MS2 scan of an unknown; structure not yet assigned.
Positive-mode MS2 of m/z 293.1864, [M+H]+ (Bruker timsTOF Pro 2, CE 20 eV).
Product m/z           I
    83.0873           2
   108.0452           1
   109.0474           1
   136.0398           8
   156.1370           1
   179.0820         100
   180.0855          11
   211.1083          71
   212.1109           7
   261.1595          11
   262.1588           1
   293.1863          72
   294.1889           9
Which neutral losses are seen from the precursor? CH4O (methanol) to 261.1595. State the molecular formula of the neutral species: C16H24N2O3. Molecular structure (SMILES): COCCN(C(=O)c1cc(C)nc(O)c1)C1CCC(C)C1.
